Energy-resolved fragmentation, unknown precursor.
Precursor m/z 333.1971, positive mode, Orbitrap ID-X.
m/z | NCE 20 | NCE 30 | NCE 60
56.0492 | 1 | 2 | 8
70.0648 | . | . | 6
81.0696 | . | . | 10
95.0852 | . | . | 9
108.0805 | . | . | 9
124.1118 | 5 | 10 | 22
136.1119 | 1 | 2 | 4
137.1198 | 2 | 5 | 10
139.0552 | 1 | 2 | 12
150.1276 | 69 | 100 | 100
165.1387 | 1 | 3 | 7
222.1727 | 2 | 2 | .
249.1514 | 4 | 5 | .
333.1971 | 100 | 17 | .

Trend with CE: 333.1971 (C19H26FN2O2+) dominant early, 150.1276 (C10H16N+) dominant late.
ADDUCT	[M+H]+
FRAGMENTS	150.1276 C10H16N+; 139.0552 C8H8FO+; 124.1118 C8H14N+
FORMULA	C19H25FN2O2
SMILES	CC(Oc1ccccc1F)C(=O)N1CC(N2CC3CCCC3C2)C1
